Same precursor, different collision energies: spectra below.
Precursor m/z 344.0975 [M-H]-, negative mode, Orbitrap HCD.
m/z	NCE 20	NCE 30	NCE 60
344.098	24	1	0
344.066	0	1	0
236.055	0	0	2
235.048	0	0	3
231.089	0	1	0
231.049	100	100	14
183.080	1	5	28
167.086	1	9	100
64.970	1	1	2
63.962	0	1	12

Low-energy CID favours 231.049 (C13H11O2S-), whereas high-energy CID favours 167.086 (C13H11-).
Which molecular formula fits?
C18H19NO4S
Annotation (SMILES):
Cc1ccc(-c2ccc(S(=O)(=O)N3CCCC3C(=O)O)cc2)cc1
